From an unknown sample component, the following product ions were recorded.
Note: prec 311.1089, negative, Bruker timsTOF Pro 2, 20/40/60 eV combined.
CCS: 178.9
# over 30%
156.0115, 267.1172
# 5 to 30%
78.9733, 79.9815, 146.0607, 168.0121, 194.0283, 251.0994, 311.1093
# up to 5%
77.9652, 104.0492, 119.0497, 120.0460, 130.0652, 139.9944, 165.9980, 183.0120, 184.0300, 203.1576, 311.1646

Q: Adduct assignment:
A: [M-H]-
Q: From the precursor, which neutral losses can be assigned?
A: CO2 (carbon dioxide) to 267.1172
Q: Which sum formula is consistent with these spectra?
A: C14H20N2O4S
Q: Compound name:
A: 2-(azocan-1-yl)-5-sulfamoylbenzoic acid
Q: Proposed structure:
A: NS(=O)(=O)c1ccc(N2CCCCCCC2)c(C(=O)O)c1
